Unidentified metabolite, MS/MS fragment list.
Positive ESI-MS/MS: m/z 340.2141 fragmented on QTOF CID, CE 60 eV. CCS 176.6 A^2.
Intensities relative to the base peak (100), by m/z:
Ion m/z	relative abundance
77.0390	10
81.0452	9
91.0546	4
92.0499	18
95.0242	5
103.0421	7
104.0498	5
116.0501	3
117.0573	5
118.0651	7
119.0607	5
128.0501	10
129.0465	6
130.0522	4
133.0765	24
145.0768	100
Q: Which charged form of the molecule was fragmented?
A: [M+H]+
Q: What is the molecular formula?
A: C19H25N5O
Q: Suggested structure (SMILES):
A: CC(C)n1nccc1C1OCCC1NCc1nc2ccccc2n1C
